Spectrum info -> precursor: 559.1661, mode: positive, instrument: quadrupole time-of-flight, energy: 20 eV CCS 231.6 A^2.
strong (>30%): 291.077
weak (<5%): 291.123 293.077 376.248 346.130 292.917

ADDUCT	[2M+Na]+
NEUTRAL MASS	268.0882
FORMULA	C12H16N2O3S
